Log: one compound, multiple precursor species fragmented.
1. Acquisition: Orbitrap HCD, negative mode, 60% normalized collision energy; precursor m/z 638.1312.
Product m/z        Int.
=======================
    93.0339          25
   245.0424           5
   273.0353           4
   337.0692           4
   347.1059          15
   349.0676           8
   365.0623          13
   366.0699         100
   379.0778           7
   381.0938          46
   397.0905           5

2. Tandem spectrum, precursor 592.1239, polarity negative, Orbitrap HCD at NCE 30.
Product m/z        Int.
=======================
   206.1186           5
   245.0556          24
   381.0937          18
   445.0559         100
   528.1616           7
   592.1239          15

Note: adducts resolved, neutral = 593.1330 from 638.1312 as [M+HCOO]-; 593.1312 from 592.1239 as [M-H]-.
1. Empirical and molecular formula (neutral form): C34H27NO5S2
2. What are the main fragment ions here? from the [M+HCOO]- precursor, 397.0905 C25H17O3S-, 337.0692 C23H13OS-, 93.0339 C6H5O-
3. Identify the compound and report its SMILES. c1ccc(-c2ccc3c(c2)S(=O)(=O)Cc2cc(C(=O)NCc4ccc(C)cc4)sc2-3)c(C(=O)c2ccc(OC)cc2)c1
